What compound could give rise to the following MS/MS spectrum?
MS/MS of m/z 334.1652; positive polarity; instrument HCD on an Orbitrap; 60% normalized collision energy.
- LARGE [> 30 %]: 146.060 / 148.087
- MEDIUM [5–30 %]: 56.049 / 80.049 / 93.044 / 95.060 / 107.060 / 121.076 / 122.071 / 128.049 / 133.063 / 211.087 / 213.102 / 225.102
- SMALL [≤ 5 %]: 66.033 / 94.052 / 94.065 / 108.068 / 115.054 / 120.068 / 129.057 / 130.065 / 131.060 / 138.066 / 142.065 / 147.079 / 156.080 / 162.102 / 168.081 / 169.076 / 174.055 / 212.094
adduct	[M+H]+
formula	C19H19N5O
smiles	Cc1ccc(N2CC(N(C)C(=O)c3nccc4ccccc34)C2)nn1
